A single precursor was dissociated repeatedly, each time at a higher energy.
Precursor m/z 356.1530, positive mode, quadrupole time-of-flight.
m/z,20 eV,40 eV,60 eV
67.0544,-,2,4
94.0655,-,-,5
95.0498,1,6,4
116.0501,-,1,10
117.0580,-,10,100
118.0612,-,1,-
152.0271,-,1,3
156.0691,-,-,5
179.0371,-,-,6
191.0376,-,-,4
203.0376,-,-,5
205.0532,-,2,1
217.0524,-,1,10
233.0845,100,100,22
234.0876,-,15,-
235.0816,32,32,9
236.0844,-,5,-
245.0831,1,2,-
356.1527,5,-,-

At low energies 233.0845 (C13H14ClN2+) dominates the spectrum; 117.0580 (C8H7N+) does so at high energies.
ADDUCT	[M+H]+
FORMULA	C20H22ClN3O
SMILES	CC(C)C#CC(=O)N1CC(C)(C)C1c1nccn1-c1cccc(Cl)c1
